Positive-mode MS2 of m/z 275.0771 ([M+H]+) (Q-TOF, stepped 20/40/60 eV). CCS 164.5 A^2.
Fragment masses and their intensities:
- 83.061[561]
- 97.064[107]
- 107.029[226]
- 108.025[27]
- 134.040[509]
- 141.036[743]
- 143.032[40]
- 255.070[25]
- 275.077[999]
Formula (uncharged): C13H11FN4S
Candidate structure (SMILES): Cc1cc(N)nc(SCc2cc(C#N)ccc2F)n1
